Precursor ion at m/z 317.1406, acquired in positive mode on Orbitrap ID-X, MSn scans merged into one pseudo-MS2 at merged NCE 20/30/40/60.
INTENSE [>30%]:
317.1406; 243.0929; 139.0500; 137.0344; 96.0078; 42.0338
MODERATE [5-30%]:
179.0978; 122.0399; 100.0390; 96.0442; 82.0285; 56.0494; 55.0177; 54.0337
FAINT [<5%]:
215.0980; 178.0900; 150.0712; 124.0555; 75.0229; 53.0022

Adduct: [M+H]+
Formula: C16H17FN4O2
Fragments: 139.0500 C6H7N2O2+, 137.0344 C6H5N2O2+, 42.0338 C2H4N+
Smiles: COc1ncc(C(=O)N2CCN(c3ccccc3F)CC2)cn1
Name: 5-[4-(2-FLUOROPHENYL)PIPERAZINE-1-CARBONYL]-2-METHOXYPYRIMIDINE
